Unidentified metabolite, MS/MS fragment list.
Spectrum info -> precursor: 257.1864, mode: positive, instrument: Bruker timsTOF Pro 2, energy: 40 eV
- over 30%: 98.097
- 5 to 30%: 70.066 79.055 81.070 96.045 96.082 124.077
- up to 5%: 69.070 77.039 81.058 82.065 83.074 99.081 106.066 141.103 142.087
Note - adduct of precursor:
[M+H]+
Assigned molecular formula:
C13H24N2O3
Structure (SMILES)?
CC1(O)CCCN(C(=O)NC2CCCOCC2)C1
